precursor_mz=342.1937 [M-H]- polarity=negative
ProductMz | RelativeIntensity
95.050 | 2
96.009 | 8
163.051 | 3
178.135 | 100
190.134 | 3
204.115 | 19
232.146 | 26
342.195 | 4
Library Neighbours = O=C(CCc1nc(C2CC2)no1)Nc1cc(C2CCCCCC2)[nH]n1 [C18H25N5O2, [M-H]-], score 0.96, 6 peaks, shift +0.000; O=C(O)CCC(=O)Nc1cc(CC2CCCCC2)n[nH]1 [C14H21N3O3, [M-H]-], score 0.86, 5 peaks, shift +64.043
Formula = C18H25N5O2
Fragments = 232.146 C13H18N3O-, 204.115 C11H14N3O-, 178.135 C10H16N3-
Smiles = C1(Cc2cc(NC(=O)CCc3nc(C4CC4)no3)[nH]n2)CCCCC1
Instrument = Bruker timsTOF Pro 2
Collision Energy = 40 eV
Ccs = 201.8
